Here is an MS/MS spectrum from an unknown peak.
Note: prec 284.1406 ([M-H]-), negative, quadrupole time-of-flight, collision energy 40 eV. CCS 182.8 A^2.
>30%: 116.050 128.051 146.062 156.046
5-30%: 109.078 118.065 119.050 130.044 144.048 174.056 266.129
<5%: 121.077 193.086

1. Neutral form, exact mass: 285.1477
2. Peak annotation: 156.046 C10H6NO-, 146.062 C9H8NO-, 144.048 C9H6NO-, 128.051 C9H6N-, 116.050 C8H6N-
3. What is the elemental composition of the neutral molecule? C16H19N3O2
4. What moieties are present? amide, alcohol, benzene ring, pyrazole
5. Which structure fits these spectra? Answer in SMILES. CCc1cc(C(=O)NC2c3ccccc3CC2O)n(C)n1
